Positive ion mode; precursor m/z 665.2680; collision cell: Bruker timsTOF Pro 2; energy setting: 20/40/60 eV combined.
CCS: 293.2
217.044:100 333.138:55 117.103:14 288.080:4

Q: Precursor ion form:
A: [2M+H]+
Q: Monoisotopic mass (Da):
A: 332.1307
Q: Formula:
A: C16H20N4O2S
Q: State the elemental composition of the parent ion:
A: C32H41N8O4S2+
Q: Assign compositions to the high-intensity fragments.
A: 288.080 C14H14N3O2S+, 217.044 C11H9N2OS+, 117.103 C5H13N2O+
Q: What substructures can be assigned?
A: amide, urea, pyridine, thiophene
Q: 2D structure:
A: c1c(-c2ncccc2NC(=O)NC(C)C(=O)N(C)C)csc1C
